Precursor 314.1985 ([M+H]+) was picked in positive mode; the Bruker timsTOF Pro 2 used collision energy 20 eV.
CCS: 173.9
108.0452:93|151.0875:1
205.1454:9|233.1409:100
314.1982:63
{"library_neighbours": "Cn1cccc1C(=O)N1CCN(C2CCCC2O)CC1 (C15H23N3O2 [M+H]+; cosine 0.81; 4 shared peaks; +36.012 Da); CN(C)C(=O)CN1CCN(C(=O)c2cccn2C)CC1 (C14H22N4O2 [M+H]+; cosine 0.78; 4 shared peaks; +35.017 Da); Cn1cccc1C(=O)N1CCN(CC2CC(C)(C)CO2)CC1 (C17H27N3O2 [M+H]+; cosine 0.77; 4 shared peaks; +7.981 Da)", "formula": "C17H23N5O", "fragments": "233.1409 C12H17N4O+; 205.1454 C11H17N4+; 108.0452 C6H6NO+", "smiles": "Cn1cccc1C(=O)N1CCN(c2cc(C3(C)CC3)n[nH]2)CC1"}
